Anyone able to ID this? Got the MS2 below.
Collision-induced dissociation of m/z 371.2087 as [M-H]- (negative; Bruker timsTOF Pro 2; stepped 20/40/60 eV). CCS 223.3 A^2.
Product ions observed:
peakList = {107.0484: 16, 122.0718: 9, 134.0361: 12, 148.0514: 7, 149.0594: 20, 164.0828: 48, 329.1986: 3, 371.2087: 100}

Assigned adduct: [M-H]-. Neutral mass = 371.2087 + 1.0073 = 372.2160 Da.
formula_candidates=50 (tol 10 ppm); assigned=C20H28N4O3; error=-0.4 ppm; rdbe=9
Subformula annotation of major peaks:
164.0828 C8H10N3O-, loss of C12H17NO2
149.0594 C9H9O2-, loss of C11H18N4O
148.0514 C7H6N3O-, loss of C13H21NO2
134.0361 C6H4N3O-, loss of C14H23NO2
122.0718 C6H8N3-, loss of C14H19NO3
107.0484 C7H7O-, loss of C13H20N4O2
Structural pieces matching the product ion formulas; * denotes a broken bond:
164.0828 *Nc1ccc(N(C)C(C)=O)nc1
122.0718 *Nc1ccc(N(*)C)nc1
Match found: C20H28N4O3 / CC(=O)N(C)c1ccc(NC(=O)N2CC3(CCC3)C2C2CCOCC2)cn1
